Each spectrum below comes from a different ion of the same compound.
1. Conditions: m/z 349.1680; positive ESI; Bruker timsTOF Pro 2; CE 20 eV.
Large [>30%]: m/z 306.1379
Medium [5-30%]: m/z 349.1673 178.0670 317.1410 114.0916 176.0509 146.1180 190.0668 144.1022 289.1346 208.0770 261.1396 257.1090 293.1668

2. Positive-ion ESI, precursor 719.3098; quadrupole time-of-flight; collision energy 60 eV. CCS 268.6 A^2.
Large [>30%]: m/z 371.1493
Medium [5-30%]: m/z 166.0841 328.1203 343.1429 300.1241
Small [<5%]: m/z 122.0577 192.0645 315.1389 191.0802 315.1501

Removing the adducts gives 348.1607 from 349.1680 as [M+H]+, 348.1603 from 719.3098 as [2M+Na]+.
Formula:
C17H21FN4O3
Identify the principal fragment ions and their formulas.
from the [2M+Na]+ precursor, 371.1493 C17H21FN4NaO3+, 166.0841 C7H13NNaO2+, 122.0577 C5H9NNaO+
Proposed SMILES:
COCC1CC(OC)CN1C(=O)c1cn(-c2cc(C)cc(F)c2)nn1
